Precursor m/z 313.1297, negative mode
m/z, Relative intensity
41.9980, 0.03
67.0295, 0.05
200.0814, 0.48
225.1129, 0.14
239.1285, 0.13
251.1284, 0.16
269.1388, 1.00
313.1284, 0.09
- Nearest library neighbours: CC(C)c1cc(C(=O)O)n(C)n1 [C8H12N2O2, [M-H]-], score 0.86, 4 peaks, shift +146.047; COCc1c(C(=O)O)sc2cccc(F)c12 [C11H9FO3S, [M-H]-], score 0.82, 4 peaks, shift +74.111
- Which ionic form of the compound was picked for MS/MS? [M-H]-
- Formula: C16H18N4O3
- Identify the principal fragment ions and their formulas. 269.1388 C15H17N4O-; 251.1284 C15H15N4-; 239.1285 C14H15N4-; 225.1129 C13H13N4-; 200.0814 C11H10N3O-
- Name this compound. 2-((6-Methyl-2-morpholin-4-ylpyrimidin-4-yl)amino)benzoic acid
- Please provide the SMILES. Cc1cc(Nc2ccccc2C(=O)O)nc(N2CCOCC2)n1
- MS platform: Orbitrap ID-X
- Energy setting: 30% (normalized)
